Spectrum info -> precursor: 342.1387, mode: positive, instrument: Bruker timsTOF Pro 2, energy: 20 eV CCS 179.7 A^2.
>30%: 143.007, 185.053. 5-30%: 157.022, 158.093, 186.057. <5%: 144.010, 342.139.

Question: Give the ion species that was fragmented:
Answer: [M+H]+
Question: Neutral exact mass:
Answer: 341.1306
Question: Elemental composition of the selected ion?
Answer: C16H22ClFN3O2+
Question: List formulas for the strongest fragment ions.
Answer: 185.053 C10H11ClF+; 157.022 C8H7ClF+; 143.007 C7H5ClF+
Question: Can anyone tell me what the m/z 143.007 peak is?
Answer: C7H5ClF+
Question: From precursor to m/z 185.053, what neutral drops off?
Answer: C6H11N3O2
Question: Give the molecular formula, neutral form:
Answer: C16H21ClFN3O2
Question: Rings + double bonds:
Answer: 7
Question: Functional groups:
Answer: methoxy; secondary amine; benzene ring; aryl fluoride; aryl chloride
Question: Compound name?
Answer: [1-(4-chloro-2-fluorophenyl)-2-methylpropyl]({[5-(2-methoxyethyl)-1,2,4-oxadiazol-3-yl]methyl})amine
Question: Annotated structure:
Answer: COCCc1nc(CNC(c2ccc(Cl)cc2F)C(C)C)no1
